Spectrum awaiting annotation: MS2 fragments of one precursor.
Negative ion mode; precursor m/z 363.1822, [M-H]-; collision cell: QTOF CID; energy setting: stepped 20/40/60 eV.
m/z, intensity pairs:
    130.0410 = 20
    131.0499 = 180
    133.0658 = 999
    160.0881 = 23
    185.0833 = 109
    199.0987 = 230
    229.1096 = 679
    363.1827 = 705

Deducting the [M-H]- adduct from the precursor gives 363.1822 + 1.0073 = 364.1895 Da.
Elemental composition C21H24N4O2 (-1.2 ppm, RDBE 12), picked from 48 formulas within 10 ppm.
Can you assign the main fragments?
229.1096 C12H13N4O-, loss of C9H10O
199.0987 C11H11N4-, loss of C10H12O2
185.0833 C10H9N4-, loss of C11H14O2
133.0658 C9H9O-, loss of C12H14N4O
131.0499 C9H7O-, loss of C12H16N4O
Fragment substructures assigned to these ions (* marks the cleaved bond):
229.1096 *CCNC(=O)c1c(C)nn2c(C)cc(C)nc12
133.0658 *Oc1ccc2c(c1)CCC2
131.0499 *Oc1ccc2c(c1)CCC2
The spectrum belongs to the C21H24N4O2 compound c12ccc(OCCNC(=O)c3c(C)nn4c(C)cc(C)nc34)cc1CCC2.
